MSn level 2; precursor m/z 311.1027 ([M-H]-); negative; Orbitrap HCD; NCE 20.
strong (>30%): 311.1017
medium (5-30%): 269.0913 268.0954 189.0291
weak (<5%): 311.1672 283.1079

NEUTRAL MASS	312.1110
PRECURSOR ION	C17H15N2O4-
FRAGMENTS	269.0913 C15H13N2O3-; 268.0954 C16H14NO3-; 189.0291 C9H5N2O3-
NEUTRAL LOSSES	CHNO (isocyanic acid) to 268.0954
FORMULA	C17H16N2O4
RDBE	11
GROUPS	amide, lactam, methoxy, benzene ring
SMILES	COc1c(C)cccc1C(=O)Nc1ccc2c(c1)NC(=O)CO2
NAME	2-methoxy-3-methyl-N-(3-oxo-3,4-dihydro-2H-1,4-benzoxazin-6-yl)benzamide
